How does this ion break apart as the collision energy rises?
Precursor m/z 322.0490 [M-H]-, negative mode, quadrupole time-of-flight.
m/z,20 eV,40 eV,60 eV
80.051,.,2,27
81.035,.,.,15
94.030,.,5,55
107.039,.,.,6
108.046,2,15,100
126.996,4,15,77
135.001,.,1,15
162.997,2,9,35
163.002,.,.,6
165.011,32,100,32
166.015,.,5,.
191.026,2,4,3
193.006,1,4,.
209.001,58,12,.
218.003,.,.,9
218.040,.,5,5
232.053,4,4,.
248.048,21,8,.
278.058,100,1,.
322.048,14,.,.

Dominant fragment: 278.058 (C14H13ClNO3-) at low energy, 108.046 (C6H6NO-) at high energy.
fragments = 278.058 C14H13ClNO3-; 248.048 C13H11ClNO2-; 165.011 C9H6ClO-; 162.997 C9H4ClO-; 135.001 C8H4Cl-; 126.996 C6H4ClO-; 108.046 C6H6NO-; 94.030 C5H4NO-
formula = C15H14ClNO5
smiles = O=C(O)C1COCCN1C(=O)C1=Cc2cc(Cl)ccc2OC1
name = 4-(6-chloro-2H-chromene-3-carbonyl)morpholine-3-carboxylic acid
